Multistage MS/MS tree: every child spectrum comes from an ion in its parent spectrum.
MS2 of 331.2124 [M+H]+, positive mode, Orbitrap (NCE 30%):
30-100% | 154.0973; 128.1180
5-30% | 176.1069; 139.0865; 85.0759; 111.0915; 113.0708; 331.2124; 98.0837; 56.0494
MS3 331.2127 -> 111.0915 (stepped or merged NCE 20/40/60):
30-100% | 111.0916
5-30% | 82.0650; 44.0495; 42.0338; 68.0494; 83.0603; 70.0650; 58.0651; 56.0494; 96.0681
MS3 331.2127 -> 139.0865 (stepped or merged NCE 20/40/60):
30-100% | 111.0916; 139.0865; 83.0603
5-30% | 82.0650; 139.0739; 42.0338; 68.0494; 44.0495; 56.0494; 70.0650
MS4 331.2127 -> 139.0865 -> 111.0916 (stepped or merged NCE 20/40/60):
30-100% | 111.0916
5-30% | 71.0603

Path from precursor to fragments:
C18H27N4O2+ -(C12H16N2O2)-> C6H11N2+
C18H27N4O2+ -(C11H16N2O)-> C7H11N2O+ -(CO)-> C6H11N2+
Empirical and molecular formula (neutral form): C18H26N4O2. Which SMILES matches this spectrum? CC(C)(C)c1ccc(NC(=O)N2CC(N3CCNC(=O)C3)C2)cc1. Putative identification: N-(4-Tert-butylphenyl)-3-(3-oxopiperazin-1-yl)azetidine-1-carboxamide.
